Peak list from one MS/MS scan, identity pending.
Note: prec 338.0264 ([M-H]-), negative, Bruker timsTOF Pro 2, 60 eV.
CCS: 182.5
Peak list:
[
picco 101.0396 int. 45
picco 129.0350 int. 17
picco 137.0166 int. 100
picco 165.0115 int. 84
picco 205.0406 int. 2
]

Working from [M-H]-: M = 338.0264 + 1.0073 = 339.0337 Da.
Of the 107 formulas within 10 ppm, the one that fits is C15H14ClNO4S (+1.4 ppm, RDBE 9).
Sub-formulas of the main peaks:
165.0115 C9H6ClO-, loss of C6H7NO3S
137.0166 C8H6Cl-, loss of C7H7NO4S
129.0350 C9H5O-, loss of C6H8ClNO3S
101.0396 C8H5-, loss of C7H8ClNO4S
Fragmentation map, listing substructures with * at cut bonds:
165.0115 *c1oc2ccc(Cl)cc2c1C
129.0350 *c1ccc2oc(*)c(C)c2c1
Hence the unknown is Cc1c(C(=O)NC2(C(=O)O)CCSC2)oc2ccc(Cl)cc12, corresponding to C15H14ClNO4S.
